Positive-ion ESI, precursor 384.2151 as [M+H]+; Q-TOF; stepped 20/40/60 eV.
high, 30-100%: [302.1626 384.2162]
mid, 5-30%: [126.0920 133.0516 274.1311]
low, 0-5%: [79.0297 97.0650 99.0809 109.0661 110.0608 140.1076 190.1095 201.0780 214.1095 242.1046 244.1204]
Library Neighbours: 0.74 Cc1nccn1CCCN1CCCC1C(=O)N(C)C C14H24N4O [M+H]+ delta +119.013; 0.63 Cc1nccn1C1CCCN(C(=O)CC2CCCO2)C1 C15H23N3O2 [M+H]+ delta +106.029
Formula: C19H25N7O2
Fragments: 302.1626 C15H20N5O2+; 274.1311 C13H16N5O2+; 126.0920 C7H12NO+
Rdbe: 11
Groups: methoxy; tertiary amine; piperidine; imidazole
Smiles: COC1(c2nc(-c3cnccn3)no2)CCN(CCCn2ccnc2C)CC1
